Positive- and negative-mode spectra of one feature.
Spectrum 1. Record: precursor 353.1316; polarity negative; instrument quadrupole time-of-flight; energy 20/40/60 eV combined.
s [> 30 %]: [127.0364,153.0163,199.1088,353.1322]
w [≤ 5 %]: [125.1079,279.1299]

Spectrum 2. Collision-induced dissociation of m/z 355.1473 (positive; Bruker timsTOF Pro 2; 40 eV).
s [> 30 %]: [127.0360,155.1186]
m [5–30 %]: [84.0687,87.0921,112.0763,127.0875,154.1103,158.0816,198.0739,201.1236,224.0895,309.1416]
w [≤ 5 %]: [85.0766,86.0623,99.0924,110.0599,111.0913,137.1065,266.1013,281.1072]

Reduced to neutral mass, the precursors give 354.1389 from 353.1316 as [M-H]-; 354.1400 from 355.1473 as [M+H]+.
Neutral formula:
C17H20F2N2O4
Label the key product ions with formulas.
from the [M-H]- precursor, 199.1088 C9H15N2O3-; 153.0163 C8H3F2O-; 127.0364 C7H5F2-; 125.1079 C7H13N2-
What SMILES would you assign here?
c1ccc(F)c(F)c1CC(=O)N1CCN(C2(C(=O)O)CCOC2)CC1
